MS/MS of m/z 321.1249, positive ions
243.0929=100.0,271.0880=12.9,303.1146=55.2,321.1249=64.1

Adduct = [M+H]+
Candidate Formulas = C16H17FN2O4 (+1.2 ppm), C10H23Cl2FN4O2 (-1.8 ppm), C19H16F4 (-3.7 ppm), C14H22FO5P (-4.0 ppm), C15H22ClFO4 (-4.5 ppm); 29 CHNOPSFCl formulas within 5 ppm
Formula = C16H17FN2O4
Neutral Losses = H2O (water) to 303.1146
Class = Benzenoids > Benzene and substituted derivatives > Halobenzenes
Smiles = COC(=O)C1C(c2cccc(F)c2)c2c([nH][nH]c2=O)CC1(C)O
Name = methyl 4-(3-fluorophenyl)-3,6-dihydroxy-6-methyl-4,5,6,7-tetrahydro-1H-indazole-5-carboxylate
Instrument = Orbitrap ID-X
Collision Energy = 20% (normalized)
